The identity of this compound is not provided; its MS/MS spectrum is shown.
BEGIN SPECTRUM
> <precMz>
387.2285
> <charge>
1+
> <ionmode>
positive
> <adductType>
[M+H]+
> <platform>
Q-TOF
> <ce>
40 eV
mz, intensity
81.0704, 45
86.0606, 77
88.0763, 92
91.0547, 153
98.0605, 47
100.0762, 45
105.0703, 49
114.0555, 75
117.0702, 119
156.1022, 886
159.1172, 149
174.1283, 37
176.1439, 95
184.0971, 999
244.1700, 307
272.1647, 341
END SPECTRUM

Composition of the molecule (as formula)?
C22H30N2O4
Give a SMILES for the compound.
CC1(Cc2ccccc2)CCCN1C(=O)C1CCC(C(=O)N2CCOCC2)O1
